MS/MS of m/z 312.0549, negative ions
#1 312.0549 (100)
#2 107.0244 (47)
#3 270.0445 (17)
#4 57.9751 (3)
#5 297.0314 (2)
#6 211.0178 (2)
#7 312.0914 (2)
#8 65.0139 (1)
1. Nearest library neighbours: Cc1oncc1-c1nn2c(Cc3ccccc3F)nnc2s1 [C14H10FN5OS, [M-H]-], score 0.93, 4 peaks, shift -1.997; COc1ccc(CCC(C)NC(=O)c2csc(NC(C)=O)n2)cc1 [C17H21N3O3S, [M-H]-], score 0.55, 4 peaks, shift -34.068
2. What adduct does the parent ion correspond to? [M-H]-
3. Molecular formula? C14H11N5O2S
4. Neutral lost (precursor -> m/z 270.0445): C2H2O
5. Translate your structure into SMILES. COc1ccc(-c2nnc3sc(-c4cnoc4C)nn23)cc1
6. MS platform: Orbitrap ID-X
7. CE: NCE 20%
